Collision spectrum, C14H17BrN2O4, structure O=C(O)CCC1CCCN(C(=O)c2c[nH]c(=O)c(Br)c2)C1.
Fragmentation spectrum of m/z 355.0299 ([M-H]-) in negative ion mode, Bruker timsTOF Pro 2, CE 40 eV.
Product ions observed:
78.920,1.00 = Br-|156.102,0.29 = C8H14NO2-|355.030,0.09 = C14H16BrN2O4-|337.019,0.06 = C14H14BrN2O3-|231.112,0.03 = C13H15N2O2-|215.928,0.02
CCS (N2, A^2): 171.3
